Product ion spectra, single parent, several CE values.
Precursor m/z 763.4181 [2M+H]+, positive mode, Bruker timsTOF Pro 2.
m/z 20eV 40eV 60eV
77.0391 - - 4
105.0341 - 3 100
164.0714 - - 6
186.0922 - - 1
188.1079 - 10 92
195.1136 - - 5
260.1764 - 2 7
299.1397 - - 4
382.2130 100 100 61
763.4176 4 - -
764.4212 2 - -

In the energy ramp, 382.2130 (C22H28N3O3+) starts as the base peak and 105.0341 (C7H5O+) ends as it.
Q: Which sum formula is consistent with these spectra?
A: C22H27N3O3
Q: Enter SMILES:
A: CC(C)c1cc(C(=O)N(C)C2CCN(C(=O)c3ccccc3)CC2)cc(O)n1
